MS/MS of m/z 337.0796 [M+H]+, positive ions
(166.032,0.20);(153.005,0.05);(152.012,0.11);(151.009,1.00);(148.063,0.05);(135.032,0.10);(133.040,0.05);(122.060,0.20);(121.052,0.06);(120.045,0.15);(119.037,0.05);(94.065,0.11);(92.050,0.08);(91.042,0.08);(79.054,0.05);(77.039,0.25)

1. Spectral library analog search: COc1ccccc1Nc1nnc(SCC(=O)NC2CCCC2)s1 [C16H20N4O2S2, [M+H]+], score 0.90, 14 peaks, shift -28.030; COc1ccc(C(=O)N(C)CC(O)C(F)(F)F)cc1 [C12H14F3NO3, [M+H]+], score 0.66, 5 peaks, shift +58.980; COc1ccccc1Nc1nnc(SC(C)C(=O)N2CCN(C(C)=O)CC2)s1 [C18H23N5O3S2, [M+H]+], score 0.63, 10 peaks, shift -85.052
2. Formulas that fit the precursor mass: C8H14Cl2N10O (-1.7 ppm), C14H16N4O2S2 (+2.5 ppm), C22H9FN2O (+7.2 ppm); 111 CHNOPSFCl formulas within 10 ppm
3. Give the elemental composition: C14H16N4O2S2
4. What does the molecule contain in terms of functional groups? amide; methoxy; aniline nitrogen; thioether; benzene ring
5. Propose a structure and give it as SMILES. COc1ccccc1Nc1nnc(SCC(=O)NC2CC2)s1
6. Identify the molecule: N-cyclopropyl-2-({5-[(2-methoxyphenyl)amino]-1,3,4-thiadiazol-2-yl}sulfanyl)acetamide
7. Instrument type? Bruker timsTOF Pro 2
8. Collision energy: 60 eV
9. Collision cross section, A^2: 180.3
